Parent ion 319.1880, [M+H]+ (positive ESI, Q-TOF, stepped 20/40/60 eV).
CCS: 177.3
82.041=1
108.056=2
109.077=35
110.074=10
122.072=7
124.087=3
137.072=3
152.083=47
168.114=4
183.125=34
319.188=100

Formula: C15H22N6O2
Smiles: Cc1c(CC(=O)N(C)CC2OCCC2c2ncn[nH]2)cnn1C
Name: 2-(1,5-dimethyl-1H-pyrazol-4-yl)-N-methyl-N-{[(2S,3S)-3-(1H-1,2,4-triazol-5-yl)oxolan-2-yl]methyl}acetamide
